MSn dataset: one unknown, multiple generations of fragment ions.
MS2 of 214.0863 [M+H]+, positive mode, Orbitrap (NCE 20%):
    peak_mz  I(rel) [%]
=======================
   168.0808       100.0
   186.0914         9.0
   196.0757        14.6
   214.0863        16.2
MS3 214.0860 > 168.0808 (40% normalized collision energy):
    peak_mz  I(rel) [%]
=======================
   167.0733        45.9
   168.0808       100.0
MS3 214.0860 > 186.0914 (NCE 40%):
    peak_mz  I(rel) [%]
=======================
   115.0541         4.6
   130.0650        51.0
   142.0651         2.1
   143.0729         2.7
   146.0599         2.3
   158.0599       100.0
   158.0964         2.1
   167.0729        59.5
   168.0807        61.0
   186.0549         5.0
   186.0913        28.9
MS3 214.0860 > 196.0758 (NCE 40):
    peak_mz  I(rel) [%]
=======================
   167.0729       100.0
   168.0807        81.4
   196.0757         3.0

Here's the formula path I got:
C13H12NO2+ -(CH2O2)-> C12H10N+
C13H12NO2+ -(CO)-> C12H12NO+
C13H12NO2+ -(H2O)-> C13H10NO+
Identify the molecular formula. C13H11NO2
Name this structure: 3-Cyclopropylquinoline-2-carboxylic acid
Putative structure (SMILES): C(=O)(O)c1nc2ccccc2cc1C1CC1
